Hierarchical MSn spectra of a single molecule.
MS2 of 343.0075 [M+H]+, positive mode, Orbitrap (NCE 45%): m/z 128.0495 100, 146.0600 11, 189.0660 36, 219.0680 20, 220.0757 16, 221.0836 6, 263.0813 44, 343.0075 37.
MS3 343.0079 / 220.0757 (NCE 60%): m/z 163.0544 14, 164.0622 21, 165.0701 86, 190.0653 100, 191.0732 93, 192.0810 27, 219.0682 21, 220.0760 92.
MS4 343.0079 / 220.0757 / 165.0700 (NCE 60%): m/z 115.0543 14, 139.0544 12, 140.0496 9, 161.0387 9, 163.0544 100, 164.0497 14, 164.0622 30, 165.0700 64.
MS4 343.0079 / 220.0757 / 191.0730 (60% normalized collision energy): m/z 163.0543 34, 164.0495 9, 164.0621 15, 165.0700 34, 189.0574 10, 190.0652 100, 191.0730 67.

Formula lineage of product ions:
C16H12BrN2O2+, minus CH2BrNO gives C15H10NO+, minus C2HNO gives C13H9+
C16H12BrN2O2+, minus CH2BrNO gives C15H10NO+, minus CHO gives C14H9N+
What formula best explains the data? C16H11BrN2O2. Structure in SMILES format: NC(=O)c1cc(Oc2ccc(Br)cc2)nc2ccccc12. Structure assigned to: 2-(4-bromophenoxy)quinoline-4-carboxamide.
